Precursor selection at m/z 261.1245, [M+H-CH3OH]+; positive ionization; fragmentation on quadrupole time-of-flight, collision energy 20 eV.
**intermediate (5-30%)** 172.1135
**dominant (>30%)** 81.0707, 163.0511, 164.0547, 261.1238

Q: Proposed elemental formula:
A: C15H20N2O4
Q: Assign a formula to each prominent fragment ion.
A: 172.1135 C12H14N+, 163.0511 C8H7N2O2+, 81.0707 C6H9+
Q: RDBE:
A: 7
Q: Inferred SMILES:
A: COC1CCCCC1OC(=O)c1cccc(NC(N)=O)c1
Q: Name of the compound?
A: 2-methoxycyclohexyl 3-(carbamoylamino)benzoate
